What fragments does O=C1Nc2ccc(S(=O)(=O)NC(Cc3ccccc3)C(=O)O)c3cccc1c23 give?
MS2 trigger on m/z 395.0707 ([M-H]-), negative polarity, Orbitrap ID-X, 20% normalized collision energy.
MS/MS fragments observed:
395.0704 21 C20H15N2O5S-
247.0172 13 C11H7N2O3S-
232.0064 100 C11H6NO3S-
168.0449 8 C11H6NO-
118.0654 7 C8H8N-
